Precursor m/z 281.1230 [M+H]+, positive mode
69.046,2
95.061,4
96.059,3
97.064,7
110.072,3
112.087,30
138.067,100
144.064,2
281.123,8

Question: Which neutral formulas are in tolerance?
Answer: C10H15F3N4O2 (+3.6 ppm), C8H20N6OS2 (+6.1 ppm), C12H22ClFN2S (-6.8 ppm); 21 CHNOPSFCl formulas within 10 ppm
Question: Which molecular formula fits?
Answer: C10H15F3N4O2
Question: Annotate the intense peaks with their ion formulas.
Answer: 138.067 C6H8N3O+, 112.087 C5H10N3+, 110.072 C5H8N3+
Question: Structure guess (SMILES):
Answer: Cc1cc(NC(=O)NCCC(O)C(F)(F)F)n(C)n1
Question: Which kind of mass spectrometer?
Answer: Bruker timsTOF Pro 2
Question: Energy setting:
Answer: stepped 20/40/60 eV
Question: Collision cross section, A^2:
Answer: 163.3
